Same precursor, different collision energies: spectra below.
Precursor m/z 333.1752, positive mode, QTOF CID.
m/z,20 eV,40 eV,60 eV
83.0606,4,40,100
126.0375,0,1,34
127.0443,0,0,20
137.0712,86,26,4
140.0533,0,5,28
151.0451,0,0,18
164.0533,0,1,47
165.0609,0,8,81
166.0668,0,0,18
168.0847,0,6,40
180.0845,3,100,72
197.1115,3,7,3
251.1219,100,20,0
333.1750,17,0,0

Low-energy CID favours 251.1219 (C13H19N2OS+), whereas high-energy CID favours 83.0606 (C4H7N2+).
Adduct	[M+H]+
Fragments	251.1219 C13H19N2OS+, 180.0845 C10H14NS+, 168.0847 C9H14NS+, 165.0609 C9H11NS+, 164.0533 C9H10NS+, 151.0451 C8H9NS+, 140.0533 C7H10NS+, 137.0712 C7H9N2O+
Formula	C17H24N4OS
Smiles	Cc1cnn(CCC(=O)N2CCCC(c3nc(C)c(C)s3)C2)c1
Name	1-[3-(4,5-dimethyl-1,3-thiazol-2-yl)piperidin-1-yl]-3-(4-methyl-1H-pyrazol-1-yl)propan-1-one
